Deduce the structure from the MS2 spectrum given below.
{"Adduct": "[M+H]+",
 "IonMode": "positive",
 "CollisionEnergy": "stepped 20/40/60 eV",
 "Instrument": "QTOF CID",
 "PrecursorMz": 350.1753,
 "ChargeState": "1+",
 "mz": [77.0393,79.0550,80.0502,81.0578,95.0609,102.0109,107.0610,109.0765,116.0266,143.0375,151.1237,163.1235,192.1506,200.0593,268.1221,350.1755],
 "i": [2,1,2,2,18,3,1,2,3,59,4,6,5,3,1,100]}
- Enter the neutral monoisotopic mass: 349.1669
- What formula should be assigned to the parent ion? C17H25ClN5O+
- Which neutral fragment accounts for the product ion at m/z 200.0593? C9H14N2
- MolecularFormula: C17H24ClN5O
- Output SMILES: n1(CC(=O)N2CC(c3cnn(C)c3)C(C)(C)C2)nc(C)c(Cl)c1C
